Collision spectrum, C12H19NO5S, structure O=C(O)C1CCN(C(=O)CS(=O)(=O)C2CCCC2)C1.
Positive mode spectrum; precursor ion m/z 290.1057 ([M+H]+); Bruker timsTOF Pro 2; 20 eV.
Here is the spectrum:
mz[140.0715] = 100 C7H10NO2+, mz[290.1072] = 69 C12H20NO5S+, mz[158.0821] = 42 C7H12NO3+, mz[98.0610] = 17 C5H8NO+, mz[272.0961] = 14 C12H18NO4S+, mz[222.0439] = 13 C7H12NO5S+, mz[204.0332] = 12 C7H10NO4S+, mz[116.0713] = 11 C5H10NO2+
CCS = 162.9
